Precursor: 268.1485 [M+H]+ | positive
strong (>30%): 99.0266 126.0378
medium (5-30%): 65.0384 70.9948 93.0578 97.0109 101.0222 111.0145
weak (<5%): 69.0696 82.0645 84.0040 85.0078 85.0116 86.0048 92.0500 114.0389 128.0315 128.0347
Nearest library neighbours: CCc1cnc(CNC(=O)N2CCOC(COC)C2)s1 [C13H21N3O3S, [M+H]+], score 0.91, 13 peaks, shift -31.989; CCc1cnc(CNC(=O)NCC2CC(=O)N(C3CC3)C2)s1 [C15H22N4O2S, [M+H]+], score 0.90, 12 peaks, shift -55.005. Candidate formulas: C13H21N3OS (+2.6 ppm), C8H16F3N7 (-2.6 ppm), C11H26NO2PS (-3.6 ppm), C18H18FN (-4.1 ppm), C11H23FNO3P (+4.7 ppm); 13 CHNOPSFCl formulas within 10 ppm. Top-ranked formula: C13H21N3OS. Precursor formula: C13H22N3OS+. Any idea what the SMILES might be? CCc1cnc(CNC(=O)N(C)C(C)C2CC2)s1. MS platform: Bruker timsTOF Pro 2. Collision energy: 60 eV. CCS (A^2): 165.0.
